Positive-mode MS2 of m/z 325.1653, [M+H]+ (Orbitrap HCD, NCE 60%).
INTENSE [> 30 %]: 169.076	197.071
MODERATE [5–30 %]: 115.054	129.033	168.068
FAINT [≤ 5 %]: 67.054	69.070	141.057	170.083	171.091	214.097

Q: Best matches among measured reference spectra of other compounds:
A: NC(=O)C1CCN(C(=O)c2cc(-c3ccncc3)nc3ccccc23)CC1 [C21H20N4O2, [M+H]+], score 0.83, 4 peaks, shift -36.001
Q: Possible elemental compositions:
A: C18H20N4O2 (-1.9 ppm), C13H20F4N4O (+2.2 ppm), C9H22FN8O2P (-2.2 ppm), C12H25ClN4O4 (+4.9 ppm); 19 CHNOPSFCl formulas within 5 ppm
Q: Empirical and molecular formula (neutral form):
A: C18H20N4O2
Q: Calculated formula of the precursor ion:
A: C18H21N4O2+
Q: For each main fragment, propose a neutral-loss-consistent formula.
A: 197.071 C12H9N2O+, 169.076 C11H9N2+, 168.068 C11H8N2+, 129.033 C9H5O+
Q: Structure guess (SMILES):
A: c1cc(-c2ccc(C)nn2)ccc1C(=O)NC1CCC(C(N)=O)C1
